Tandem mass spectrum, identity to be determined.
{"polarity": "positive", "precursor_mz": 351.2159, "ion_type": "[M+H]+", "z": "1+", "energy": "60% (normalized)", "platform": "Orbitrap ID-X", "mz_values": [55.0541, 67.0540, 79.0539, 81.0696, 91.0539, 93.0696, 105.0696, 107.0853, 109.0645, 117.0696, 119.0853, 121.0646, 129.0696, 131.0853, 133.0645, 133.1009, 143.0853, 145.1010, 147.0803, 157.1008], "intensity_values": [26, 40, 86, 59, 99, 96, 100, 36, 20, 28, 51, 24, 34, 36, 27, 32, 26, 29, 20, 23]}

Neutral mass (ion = [M+H]+): 351.2159 - 1.0073 = 350.2086 Da.
Of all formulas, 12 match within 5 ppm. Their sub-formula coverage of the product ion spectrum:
C14H23FN10 -1.4 ppm, 90%
C21H31FOS +1.9 ppm, 100%
C20H30O5 -2.0 ppm, 100%
C21H34S2 -4.5 ppm, 90%
C11H24F2N10O -4.7 ppm, 78%
Tie-break: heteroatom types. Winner C20H30O5 (-2.0 ppm, RDBE 6); runner-up C21H31FOS needs more element kinds.
MS2 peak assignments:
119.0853 C9H11+, loss of C11H20O5
105.0696 C8H9+, loss of C12H22O5
93.0696 C7H9+, loss of C13H22O5
91.0539 C7H7+, loss of C13H24O5
81.0696 C6H9+, loss of C14H22O5
79.0539 C6H7+, loss of C14H24O5
67.0540 C5H7+, loss of C15H24O5
Which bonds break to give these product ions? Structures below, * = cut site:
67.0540 *CC=CCC
So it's CCC=CCC1=C(CCCCC(CCC(=O)O)OC(C)=O)CCC1=O, which fits C20H30O5.
Q: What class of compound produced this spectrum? Lipids and lipid-like molecules > Fatty Acyls > Fatty acids and conjugates
